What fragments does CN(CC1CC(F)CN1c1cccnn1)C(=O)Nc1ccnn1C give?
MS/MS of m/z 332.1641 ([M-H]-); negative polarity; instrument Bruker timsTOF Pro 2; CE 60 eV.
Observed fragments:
66.0339   6
81.0327   28
91.0284   4
93.0454   12
94.0400   100
95.0484   6
96.0561   55
108.0545   8
118.0383   4
118.0417   7
120.0565   10
CCS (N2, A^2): 183.0
